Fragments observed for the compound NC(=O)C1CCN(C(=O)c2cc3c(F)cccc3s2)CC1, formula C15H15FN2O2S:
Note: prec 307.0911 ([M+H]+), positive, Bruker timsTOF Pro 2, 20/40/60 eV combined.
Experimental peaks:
307.0911, 0.15 (C15H16FN2O2S+) / 290.0652, 0.12 (C15H13FNO2S+) / 262.0700, 0.14 (C14H13FNOS+) / 178.9968, 1.00 (C9H4FOS+) / 151.0018, 0.38 (C8H4FS+) / 107.0293, 0.35
Ion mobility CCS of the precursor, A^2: 168.1
